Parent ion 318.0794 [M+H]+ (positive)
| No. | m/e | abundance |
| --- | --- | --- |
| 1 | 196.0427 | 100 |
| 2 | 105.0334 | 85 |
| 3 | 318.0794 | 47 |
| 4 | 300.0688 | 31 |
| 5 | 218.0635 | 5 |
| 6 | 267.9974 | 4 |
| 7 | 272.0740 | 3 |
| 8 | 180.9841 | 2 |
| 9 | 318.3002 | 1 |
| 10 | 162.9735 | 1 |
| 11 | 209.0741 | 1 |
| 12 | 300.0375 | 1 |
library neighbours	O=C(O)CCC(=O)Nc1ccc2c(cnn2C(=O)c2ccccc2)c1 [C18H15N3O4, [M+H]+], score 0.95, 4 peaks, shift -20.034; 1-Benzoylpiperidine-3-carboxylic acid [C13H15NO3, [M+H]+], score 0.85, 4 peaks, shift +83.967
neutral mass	317.0722
candidate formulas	C16H15NO4S (-0.2 ppm), C19H12ClN3 (+0.5 ppm), C8H19N3O6S2 (+1.9 ppm); 31 CHNOPSFCl formulas within 5 ppm
formula	C16H15NO4S
fragments	300.0688 C16H14NO3S+; 196.0427 C9H10NO2S+; 105.0334 C7H5O+
diagnostic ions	105.0334 = benzoyl
groups	carboxylic acid, lactam, ketone, thioether, benzene ring
smiles	O=C(O)CC1CC(C(=O)c2ccccc2)=C2SCCN2C1=O
instrument	Orbitrap ID-X
collision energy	NCE 20
